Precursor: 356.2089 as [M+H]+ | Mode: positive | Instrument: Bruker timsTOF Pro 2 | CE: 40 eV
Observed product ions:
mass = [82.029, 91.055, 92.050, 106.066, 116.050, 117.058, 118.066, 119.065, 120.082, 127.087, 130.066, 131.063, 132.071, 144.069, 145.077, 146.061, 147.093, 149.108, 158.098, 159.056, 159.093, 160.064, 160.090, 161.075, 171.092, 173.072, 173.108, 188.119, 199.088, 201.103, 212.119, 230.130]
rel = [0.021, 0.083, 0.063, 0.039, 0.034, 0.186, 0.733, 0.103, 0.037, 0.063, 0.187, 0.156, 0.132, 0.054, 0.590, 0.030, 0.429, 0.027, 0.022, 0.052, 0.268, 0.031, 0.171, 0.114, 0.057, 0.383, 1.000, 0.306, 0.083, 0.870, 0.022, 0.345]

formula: C19H25N5O2
smiles: CC(C)(C)c1noc(CNC2CC(=O)N(C3CC3)C2c2cccnc2)n1
